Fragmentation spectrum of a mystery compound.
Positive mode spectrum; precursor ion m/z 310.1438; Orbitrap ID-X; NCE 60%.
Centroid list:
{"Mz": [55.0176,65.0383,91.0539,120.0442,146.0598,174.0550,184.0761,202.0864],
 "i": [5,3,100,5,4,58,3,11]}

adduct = [M+H]+
neutral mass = 309.1365
precursor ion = C19H20NO3+
fragments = 202.0864 C12H12NO2+; 184.0761 C12H10NO+; 174.0550 C10H8NO2+; 146.0598 C9H8NO+; 91.0539 C7H7+; 55.0176 C3H3O+
diagnostic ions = 91.0539 = benzyl/tropylium
formula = C19H19NO3
rdbe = 11
groups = benzene ring; pyridine
smiles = c1ccc2c(=O)c(CCCOCc3ccccc3)c(O)[nH]c2c1
